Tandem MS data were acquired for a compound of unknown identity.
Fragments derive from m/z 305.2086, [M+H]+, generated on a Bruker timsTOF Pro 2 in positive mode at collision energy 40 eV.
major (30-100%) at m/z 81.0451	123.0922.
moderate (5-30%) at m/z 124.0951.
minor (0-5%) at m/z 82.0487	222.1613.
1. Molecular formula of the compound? C15H24N6O
2. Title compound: 3-[(2S,4R)-4-methoxy-1-{[1-(propan-2-yl)-1H-pyrazol-5-yl]methyl}pyrrolidin-2-yl]-4-methyl-4H-1,2,4-triazole
3. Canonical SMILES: COC1CC(c2nncn2C)N(Cc2ccnn2C(C)C)C1
